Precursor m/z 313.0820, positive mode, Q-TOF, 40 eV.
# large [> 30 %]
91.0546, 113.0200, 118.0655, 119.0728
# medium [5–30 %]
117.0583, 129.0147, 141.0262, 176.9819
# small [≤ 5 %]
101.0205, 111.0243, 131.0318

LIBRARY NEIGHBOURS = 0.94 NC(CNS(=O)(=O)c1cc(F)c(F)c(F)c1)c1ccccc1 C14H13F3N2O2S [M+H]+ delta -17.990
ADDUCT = [M+H]+
CANDIDATE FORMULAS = C14H14F2N2O2S (+1.0 ppm), C10H17ClF4O4 (-1.4 ppm), C9H12N8O3S (-1.9 ppm), C7H11F3N8OS (+6.0 ppm), C9H17FN4O3S2 (+6.8 ppm); 70 CHNOPSFCl formulas within 10 ppm
FORMULA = C14H14F2N2O2S
DIAGNOSTIC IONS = 91.0546 = benzyl/tropylium
GROUPS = primary amine, sulfonamide, benzene ring, aryl fluoride
SMILES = NC(CNS(=O)(=O)c1cc(F)ccc1F)c1ccccc1
NAME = N-(2-amino-2-phenylethyl)-2,5-difluorobenzene-1-sulfonamide
